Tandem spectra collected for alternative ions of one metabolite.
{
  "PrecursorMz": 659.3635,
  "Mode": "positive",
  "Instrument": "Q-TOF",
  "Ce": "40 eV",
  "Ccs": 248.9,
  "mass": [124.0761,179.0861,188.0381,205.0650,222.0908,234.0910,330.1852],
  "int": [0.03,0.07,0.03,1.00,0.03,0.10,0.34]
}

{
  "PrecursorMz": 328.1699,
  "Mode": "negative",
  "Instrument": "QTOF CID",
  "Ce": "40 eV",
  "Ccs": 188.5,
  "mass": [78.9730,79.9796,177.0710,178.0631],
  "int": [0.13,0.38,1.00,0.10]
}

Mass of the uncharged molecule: 329.1781 from 659.3635 as [2M+H]+; 329.1772 from 328.1699 as [M-H]-.
Formula: C15H27N3O3S
Fragments: from the [2M+H]+ precursor, 234.0910 C8H16N3O3S+; 222.0908 C7H16N3O3S+
Smiles: NS(=O)(=O)CC1CCN(C(=O)NCC2(C3CC3)CCC2)CC1
